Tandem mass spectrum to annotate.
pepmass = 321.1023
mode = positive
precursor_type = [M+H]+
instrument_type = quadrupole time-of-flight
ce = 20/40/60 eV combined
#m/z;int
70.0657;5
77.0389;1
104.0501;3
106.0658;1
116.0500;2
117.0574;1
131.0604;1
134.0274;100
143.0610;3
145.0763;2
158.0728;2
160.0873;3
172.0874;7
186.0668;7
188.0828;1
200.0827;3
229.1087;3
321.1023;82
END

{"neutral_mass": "320.0943", "precursor_ion": "C14H17N4O3S+", "fragments": "186.0668 C10H8N3O+, 172.0874 C10H10N3+, 134.0274 C4H8NO2S+", "formula": "C14H16N4O3S", "rdbe": "9", "groups": "amide; sulfonamide; benzene ring; pyrazole", "smiles": "O=C(CN1CCCS1(=O)=O)Nc1cnn(-c2ccccc2)c1"}
